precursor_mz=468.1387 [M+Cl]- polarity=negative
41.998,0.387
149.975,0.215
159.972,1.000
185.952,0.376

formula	C23H29Cl2N3O
fragments	185.952 C7H2Cl2NO-; 159.972 C6H4Cl2N-; 149.975 C7HClNO-; 41.998 CNO-
smiles	C1CC(N(Cc2ccccc2)C(=O)Nc2ccc(Cl)c(Cl)c2)CCN1CCCC
name	NAcM-OPT
instrument	Orbitrap ID-X
collision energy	NCE 60%
